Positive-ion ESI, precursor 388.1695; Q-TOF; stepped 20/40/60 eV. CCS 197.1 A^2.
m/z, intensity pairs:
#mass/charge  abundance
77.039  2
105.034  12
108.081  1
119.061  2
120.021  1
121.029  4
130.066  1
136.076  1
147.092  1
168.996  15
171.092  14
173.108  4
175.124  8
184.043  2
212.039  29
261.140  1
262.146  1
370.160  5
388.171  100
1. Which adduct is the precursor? [M+H]+
2. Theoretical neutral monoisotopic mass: 387.1617
3. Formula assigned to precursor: C20H26N3O3S+
4. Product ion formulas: 370.160 C20H24N3O2S+; 212.039 C9H10NO3S+; 175.124 C11H15N2+; 173.108 C11H13N2+; 171.092 C11H11N2+; 168.996 C7H5O3S+; 105.034 C7H5O+
5. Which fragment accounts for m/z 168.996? C7H5O3S+
6. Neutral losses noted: H2O (water) to 370.160
7. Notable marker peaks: 105.034 = benzoyl; 77.039 = phenyl
8. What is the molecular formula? C20H25N3O3S
9. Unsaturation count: 10
10. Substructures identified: amide, aniline nitrogen, sulfonamide, benzene ring, piperidine
11. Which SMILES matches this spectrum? c1c(C(=O)Nc2ccccc2N2CCCCC2)cccc1S(=O)(=O)N(C)C
